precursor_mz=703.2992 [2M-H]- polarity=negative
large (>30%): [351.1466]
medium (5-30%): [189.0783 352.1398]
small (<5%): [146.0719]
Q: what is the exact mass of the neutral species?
352.1535
Elemental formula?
C19H20N4O3
Identify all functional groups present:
carboxylic acid, amide, benzene ring, pyrazole, pyrimidine
Structure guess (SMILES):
Cc1cc2ncc(C(=O)NCC(Cc3ccccc3)C(=O)O)c(C)n2n1
Instrument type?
Bruker timsTOF Pro 2
Collision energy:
20/40/60 eV combined
CCS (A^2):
259.6
